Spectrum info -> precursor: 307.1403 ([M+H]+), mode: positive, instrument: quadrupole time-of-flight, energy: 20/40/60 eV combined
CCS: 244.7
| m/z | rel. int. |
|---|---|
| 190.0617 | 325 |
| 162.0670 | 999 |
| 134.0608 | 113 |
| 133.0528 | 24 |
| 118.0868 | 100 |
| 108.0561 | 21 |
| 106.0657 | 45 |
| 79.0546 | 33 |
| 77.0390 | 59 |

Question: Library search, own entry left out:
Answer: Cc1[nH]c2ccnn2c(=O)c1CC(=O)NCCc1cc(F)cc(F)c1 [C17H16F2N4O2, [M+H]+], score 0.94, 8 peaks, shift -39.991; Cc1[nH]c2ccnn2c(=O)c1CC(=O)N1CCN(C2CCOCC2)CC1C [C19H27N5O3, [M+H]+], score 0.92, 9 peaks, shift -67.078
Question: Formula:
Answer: C14H18N4O4
Question: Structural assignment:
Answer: CCCN(CC(=O)O)C(=O)Cc1c(C)[nH]c2ccnn2c1=O
Question: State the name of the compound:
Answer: 2-(2-{5-methyl-7-oxo-4H,7H-pyrazolo[1,5-a]pyrimidin-6-yl}-N-propylacetamido)acetic acid
